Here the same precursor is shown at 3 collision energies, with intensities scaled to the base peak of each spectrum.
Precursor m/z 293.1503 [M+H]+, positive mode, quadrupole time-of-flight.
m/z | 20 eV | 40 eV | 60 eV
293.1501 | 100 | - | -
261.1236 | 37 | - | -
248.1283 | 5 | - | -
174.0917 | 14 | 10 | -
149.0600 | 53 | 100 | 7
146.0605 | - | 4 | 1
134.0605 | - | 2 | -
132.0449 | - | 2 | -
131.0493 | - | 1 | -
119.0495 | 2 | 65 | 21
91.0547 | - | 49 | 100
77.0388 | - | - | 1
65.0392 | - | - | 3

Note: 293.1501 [C15H21N2O4+] is the top peak at low CE, replaced by 91.0547 [C7H7+] once the energy is high.
Fragments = 261.1236 C14H17N2O3+, 174.0917 C11H12NO+, 149.0600 C9H9O2+, 119.0495 C8H7O+, 91.0547 C7H7+
Formula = C15H20N2O4
Smiles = COC(=O)c1ccccc1CN1CC(C)OC(C(N)=O)C1
